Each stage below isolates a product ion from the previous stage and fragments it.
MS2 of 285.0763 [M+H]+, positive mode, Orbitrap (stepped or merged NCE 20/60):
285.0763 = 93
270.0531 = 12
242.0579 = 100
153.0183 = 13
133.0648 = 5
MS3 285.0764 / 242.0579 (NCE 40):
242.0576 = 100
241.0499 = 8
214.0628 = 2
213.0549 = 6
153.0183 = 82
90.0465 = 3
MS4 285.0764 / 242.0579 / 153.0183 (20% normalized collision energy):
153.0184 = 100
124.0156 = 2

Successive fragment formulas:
C16H13O5+, minus C2H3O gives C14H10O4+
- Assigned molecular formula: C16H12O5
- Canonical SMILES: COc1ccc(-c2cc(=O)c3c(O)cc(O)cc3o2)cc1
- Structure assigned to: acacetin
- In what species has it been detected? Ginkgo biloba, Carthamus tinctorius, Volkameria inermis, Salvia yosgadensis and 105 more
